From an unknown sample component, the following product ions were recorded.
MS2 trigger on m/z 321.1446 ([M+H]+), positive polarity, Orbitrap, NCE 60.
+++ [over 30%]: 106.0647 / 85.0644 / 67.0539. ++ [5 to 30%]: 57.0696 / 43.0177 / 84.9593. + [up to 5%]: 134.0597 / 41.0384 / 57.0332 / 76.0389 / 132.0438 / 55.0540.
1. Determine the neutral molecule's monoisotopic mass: 320.1372
2. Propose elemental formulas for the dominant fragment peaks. 106.0647 C7H8N+; 85.0644 C5H9O+; 67.0539 C5H7+
3. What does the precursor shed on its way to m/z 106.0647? C9H13NO5
4. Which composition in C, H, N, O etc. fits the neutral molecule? C16H20N2O5
5. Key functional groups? carboxylic acid; amide; benzene ring
6. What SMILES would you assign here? O=C(O)CNC(=O)Cc1ccc(NC(=O)C2CCCCO2)cc1
